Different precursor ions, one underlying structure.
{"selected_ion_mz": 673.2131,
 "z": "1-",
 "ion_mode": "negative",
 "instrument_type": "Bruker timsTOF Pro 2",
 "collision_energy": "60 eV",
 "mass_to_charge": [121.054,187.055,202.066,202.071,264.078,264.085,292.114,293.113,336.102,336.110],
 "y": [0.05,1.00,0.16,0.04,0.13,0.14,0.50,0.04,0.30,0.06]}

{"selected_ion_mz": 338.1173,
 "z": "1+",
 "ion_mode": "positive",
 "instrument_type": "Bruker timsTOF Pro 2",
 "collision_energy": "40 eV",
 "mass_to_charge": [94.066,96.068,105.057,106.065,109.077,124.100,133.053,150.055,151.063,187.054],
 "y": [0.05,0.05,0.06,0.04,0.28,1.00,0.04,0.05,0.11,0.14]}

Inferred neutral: 337.1102 from 673.2131 as [2M-H]-; 337.1100 from 338.1173 as [M+H]+
{"formula": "C15H19N3O4S", "fragments": "from the [M+H]+ precursor, 187.054 C7H11N2O2S+, 151.063 C8H9NO2+, 124.100 C7H12N2+, 109.077 C6H9N2+, 105.057 C7H7N+", "smiles": "CCn1nc(C)c(S(=O)(=O)Nc2cccc(C(=O)O)c2C)c1C"}
